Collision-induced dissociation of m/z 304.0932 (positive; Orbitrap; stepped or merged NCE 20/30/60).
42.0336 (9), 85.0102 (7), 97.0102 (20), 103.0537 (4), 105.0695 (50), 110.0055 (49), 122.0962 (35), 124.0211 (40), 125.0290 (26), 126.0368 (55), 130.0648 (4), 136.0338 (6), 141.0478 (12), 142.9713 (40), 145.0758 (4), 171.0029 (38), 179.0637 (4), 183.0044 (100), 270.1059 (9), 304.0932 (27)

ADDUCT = [M+H]+
FORMULA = C15H17N3S2
FRAGMENTS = 183.0044 C7H7N2S2+, 126.0368 C6H8NS+, 105.0695 C8H9+
SMILES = CC(=NNC(=S)NCCc1ccccc1)c1cccs1
NAME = 1-(2-thienyl)ethanone N-(2-phenylethyl)thiosemicarbazone
